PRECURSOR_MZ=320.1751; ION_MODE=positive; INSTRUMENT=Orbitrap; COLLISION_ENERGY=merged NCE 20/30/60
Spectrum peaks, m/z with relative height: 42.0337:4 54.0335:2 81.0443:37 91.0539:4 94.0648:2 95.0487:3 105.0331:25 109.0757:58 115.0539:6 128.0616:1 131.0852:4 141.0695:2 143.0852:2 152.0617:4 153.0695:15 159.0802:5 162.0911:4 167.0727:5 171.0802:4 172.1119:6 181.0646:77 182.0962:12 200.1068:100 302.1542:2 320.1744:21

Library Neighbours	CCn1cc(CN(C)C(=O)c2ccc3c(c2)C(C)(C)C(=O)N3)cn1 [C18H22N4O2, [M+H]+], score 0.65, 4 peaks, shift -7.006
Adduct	[M+H]+
Candidate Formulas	C12H22F5N3O (-1.5 ppm), C20H21N3O (-2.0 ppm), C9H23F2N5O5 (+3.4 ppm), C14H26ClN3O3 (+4.9 ppm); 10 CHNOPSFCl formulas within 5 ppm
Formula	C20H21N3O
Fragments	181.0646 C13H9O+, 109.0757 C6H9N2+, 81.0443 C4H5N2+
Smiles	CCn1cc(CN(C)C(=O)c2ccc(-c3ccccc3)cc2)cn1
